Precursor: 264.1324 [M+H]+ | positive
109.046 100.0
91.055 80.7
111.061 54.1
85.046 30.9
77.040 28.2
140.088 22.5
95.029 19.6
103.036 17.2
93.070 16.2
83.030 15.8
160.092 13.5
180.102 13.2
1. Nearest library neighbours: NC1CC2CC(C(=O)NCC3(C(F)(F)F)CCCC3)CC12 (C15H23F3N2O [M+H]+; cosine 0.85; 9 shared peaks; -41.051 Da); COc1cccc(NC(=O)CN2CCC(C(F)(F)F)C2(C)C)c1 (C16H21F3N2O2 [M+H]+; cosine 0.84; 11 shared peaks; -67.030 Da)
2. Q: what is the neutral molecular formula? C11H16F3N3O
3. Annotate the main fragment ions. 111.061 C7H8F+, 103.036 C5H5F2+, 93.070 C7H9+, 91.055 C7H7+, 85.046 C5H6F+
4. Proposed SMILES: Cc1noc(CN2CCC(C(F)(F)F)C2(C)C)n1
5. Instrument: Bruker timsTOF Pro 2
6. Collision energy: 60 eV
7. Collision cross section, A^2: 153.0
